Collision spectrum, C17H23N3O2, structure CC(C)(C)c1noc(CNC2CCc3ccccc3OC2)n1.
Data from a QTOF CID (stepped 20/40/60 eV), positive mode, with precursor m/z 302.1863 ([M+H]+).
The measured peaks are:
91.055 21 C7H7+
107.050 5 C7H7O+
115.055 3 C9H7+
117.071 8 C9H9+
119.086 3 C9H11+
127.055 3 C10H7+
127.088 4 C6H11N2O+
132.058 2 C7H6N3+
145.066 11 C10H9O+
147.081 10 C10H11O+
161.084 2 C10H11NO+
176.108 100 C11H14NO+
302.187 4 C17H24N3O2+
